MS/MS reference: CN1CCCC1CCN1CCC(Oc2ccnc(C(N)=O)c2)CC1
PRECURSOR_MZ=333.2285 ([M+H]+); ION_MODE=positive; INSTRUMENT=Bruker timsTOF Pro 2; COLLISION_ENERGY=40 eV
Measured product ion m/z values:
tall, above 30% of base peak: 84.081 [C5H10N+], 112.113 [C7H14N+], 234.125 [C12H16N3O2+]
medium, 5-30%: 98.097 [C6H12N+], 139.051 [C6H7N2O2+], 191.082 [C10H11N2O2+]
short, below 5%: 96.081 [C6H10N+], 146.061 [C9H8NO+], 151.050 [C7H7N2O2+]
